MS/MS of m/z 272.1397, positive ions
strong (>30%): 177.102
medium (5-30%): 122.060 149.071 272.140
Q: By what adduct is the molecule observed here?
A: [M+H]+
Q: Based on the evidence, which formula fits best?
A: C15H17N3O2
Q: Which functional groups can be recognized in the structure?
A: amide, pyridine
Q: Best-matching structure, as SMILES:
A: CCN(C(=O)c1oc(C2CC2)nc1C)c1ccncc1
Q: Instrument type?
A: Orbitrap ID-X
Q: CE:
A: 20% (normalized)
